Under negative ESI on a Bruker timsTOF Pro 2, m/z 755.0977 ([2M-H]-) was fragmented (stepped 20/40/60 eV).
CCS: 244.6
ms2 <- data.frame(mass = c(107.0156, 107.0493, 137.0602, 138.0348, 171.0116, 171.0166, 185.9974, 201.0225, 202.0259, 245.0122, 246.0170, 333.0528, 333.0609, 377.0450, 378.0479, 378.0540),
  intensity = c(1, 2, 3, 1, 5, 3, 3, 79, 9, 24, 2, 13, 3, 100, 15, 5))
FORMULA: C16H14N2O7S
FRAGMENTS: 377.0450 C16H13N2O7S-; 245.0122 C9H9O6S-; 201.0225 C8H9O4S-; 171.0116 C7H7O3S-
SMILES: COc1cc(S(=O)(=O)Nc2cc(C#N)ccc2O)cc(C(=O)O)c1OC
